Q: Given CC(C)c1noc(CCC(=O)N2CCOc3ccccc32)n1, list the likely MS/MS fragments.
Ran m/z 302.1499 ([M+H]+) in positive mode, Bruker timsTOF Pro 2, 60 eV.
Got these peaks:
Strong (30-100%): m/z 148.076,134.061,120.045,106.066
Medium (5-30%): m/z 136.077,116.049,107.050,93.035,91.055,79.054,77.039,69.009
